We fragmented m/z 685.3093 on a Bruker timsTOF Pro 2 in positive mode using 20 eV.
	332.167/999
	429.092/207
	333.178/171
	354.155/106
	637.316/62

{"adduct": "[2M+Na]+", "formula": "C16H23F2NO4"}
